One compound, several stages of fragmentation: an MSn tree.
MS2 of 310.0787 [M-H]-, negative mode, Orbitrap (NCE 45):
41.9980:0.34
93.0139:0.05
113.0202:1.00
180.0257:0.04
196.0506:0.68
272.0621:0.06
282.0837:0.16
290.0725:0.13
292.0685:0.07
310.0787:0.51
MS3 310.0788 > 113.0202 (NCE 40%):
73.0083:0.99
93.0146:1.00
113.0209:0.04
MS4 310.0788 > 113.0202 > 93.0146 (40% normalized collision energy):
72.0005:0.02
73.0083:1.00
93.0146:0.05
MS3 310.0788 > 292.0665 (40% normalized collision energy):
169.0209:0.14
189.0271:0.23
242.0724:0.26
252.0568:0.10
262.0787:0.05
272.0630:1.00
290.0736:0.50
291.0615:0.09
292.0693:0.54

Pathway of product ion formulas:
C17H10F2N3O- -(C11H7N3O)-> C6H3F2- -(FH)-> C6H2F-
Neutral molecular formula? C17H11F2N3O
Identify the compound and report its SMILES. O=C(Nc1cnc(-c2ccccc2)nc1)c1ccc(F)c(F)c1
